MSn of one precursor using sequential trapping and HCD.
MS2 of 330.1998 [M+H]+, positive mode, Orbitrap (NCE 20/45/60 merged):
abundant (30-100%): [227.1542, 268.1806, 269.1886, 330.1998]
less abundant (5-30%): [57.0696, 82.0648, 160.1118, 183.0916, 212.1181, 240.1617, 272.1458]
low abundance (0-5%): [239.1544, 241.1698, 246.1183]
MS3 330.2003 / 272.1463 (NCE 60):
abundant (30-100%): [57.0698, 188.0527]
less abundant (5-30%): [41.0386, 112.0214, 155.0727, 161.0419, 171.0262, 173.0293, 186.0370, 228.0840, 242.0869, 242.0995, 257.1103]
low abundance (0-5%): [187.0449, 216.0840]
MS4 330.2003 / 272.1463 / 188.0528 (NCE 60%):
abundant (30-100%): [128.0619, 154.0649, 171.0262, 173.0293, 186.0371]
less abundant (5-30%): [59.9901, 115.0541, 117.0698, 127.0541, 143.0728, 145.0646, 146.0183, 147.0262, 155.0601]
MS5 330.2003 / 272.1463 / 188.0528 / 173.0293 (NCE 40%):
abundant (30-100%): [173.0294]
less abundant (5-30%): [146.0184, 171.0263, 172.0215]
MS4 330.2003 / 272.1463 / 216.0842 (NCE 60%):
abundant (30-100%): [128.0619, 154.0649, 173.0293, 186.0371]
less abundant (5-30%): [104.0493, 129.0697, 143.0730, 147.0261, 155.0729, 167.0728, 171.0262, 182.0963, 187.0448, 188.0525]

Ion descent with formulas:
C19H28N3S+, minus C2H6N2 gives C17H22NS+, minus C4H8 gives C13H14NS+
Formula: C19H27N3S
Smiles: CCSC1=NC2(CCNCC2)N=C1c1ccc(C(C)(C)C)cc1
